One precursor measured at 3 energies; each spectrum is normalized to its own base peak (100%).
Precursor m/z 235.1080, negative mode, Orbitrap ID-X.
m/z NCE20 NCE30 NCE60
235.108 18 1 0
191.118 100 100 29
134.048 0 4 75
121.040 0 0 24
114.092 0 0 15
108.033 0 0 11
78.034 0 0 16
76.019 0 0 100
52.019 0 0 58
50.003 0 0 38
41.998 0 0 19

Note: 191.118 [C11H15N2O-] is the top peak at low CE, replaced by 76.019 [C5H2N-] once the energy is high.
Fragmented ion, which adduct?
[M-H]-
Formula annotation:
C12H16N2O3
Connectivity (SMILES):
CC(C)(C)CNC(=O)c1ccc(C(=O)O)cn1
